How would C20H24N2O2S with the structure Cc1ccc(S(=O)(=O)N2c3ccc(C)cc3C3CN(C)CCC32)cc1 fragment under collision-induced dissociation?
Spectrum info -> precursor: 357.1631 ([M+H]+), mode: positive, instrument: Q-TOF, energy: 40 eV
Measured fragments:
71.073(3)
82.065(13)
96.081(5)
131.074(28)
132.080(17)
133.089(95)
143.073(7)
144.081(85)
146.096(18)
156.080(3)
158.097(100)
159.103(61)
170.098(13)
171.105(30)
172.112(47)
173.110(15)
174.117(13)
187.123(90)
201.140(14)
202.146(76)
